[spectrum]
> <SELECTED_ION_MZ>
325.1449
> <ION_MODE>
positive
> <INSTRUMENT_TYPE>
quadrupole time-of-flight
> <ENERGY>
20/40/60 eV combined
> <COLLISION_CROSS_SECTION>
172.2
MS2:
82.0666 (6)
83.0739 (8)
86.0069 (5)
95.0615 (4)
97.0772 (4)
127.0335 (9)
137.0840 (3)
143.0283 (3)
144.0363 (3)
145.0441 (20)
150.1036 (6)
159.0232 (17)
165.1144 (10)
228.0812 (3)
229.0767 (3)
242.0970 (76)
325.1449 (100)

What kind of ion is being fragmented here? [M+H]+. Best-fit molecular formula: C13H20N6O2S. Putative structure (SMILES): Cc1nc(C2CCCCN2S(=O)(=O)c2cn(C)c(C)n2)n[nH]1.
